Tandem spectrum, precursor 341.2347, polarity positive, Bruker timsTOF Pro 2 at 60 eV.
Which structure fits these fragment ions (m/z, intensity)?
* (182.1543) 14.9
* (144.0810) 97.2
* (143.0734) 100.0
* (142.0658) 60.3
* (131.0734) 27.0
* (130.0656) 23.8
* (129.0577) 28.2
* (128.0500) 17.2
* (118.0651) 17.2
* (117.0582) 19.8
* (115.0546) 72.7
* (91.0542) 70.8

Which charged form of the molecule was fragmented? [M+H]+. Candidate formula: C20H28N4O. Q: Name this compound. 1-{[1-(2-methylphenyl)-1H-1,2,3-triazol-4-yl]methyl}-3-(oxan-2-yl)piperidine. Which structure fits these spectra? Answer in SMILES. Cc1ccccc1-n1cc(CN2CCCC(C3CCCCO3)C2)nn1.
